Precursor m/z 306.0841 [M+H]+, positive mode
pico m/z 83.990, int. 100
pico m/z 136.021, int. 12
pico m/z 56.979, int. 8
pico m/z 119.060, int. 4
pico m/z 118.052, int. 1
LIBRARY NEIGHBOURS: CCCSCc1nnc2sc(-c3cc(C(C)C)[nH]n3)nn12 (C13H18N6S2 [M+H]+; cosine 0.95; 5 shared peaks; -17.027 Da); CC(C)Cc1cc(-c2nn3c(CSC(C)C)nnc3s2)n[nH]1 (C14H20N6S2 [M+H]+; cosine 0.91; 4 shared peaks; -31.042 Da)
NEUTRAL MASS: 305.0769
FORMULA: C13H15N5S2
SMILES: CCCSCc1nnc2sc(-c3ccc(C)nc3)nn12
INSTRUMENT: Orbitrap ID-X
COLLISION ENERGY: NCE 60
